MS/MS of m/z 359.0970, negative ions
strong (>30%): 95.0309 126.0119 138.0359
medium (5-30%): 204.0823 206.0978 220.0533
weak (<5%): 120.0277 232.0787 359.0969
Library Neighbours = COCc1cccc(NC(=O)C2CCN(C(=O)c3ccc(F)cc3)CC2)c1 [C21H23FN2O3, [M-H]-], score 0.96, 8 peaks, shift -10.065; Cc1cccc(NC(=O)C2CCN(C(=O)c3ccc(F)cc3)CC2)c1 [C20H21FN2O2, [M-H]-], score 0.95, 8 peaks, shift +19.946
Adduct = [M-H]-
Formula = C19H18ClFN2O2
Fragments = 138.0359 C7H5FNO-; 126.0119 C6H5ClN-; 95.0309 C6H4F-
Smiles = C(=O)(Nc1ccc(Cl)cc1)C1CCN(C(=O)c2ccc(F)cc2)CC1
Instrument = Bruker timsTOF Pro 2
Collision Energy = 40 eV
Ccs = 191.0
